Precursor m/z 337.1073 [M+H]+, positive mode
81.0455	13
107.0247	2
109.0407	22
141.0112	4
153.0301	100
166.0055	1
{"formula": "C15H17ClN4O3", "fragments": "153.0301 C6H5N2O3+, 81.0455 C4H5N2+", "name": "5-({3-chloro-4-[(dimethylamino)methyl]phenyl}carbamoyl)-1-methyl-1H-pyrazole-3-carboxylic acid", "smiles": "c1cc(CN(C)C)c(Cl)cc1NC(=O)c1cc(C(=O)O)nn1C", "instrument": "Bruker timsTOF Pro 2", "collision_energy": "60 eV", "ccs": "172.1"}
